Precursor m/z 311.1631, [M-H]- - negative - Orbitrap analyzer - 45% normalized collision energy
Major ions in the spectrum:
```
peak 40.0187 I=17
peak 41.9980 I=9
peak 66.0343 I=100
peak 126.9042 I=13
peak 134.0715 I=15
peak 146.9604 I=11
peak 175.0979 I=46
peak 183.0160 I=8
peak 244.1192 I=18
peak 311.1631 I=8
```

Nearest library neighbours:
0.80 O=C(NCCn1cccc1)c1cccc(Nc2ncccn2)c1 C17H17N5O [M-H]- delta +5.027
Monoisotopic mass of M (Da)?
312.1699
Possible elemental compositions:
C18H23F3O (+0.9 ppm), C16H20N6O (+1.7 ppm), C13H21FN6O2 (-2.0 ppm); 16 CHNOPSFCl formulas within 5 ppm
Determine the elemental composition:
C16H20N6O
SMILES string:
Cc1nn(C)c(C)c1-c1cc(C(=O)NCCn2cccc2)[nH]n1
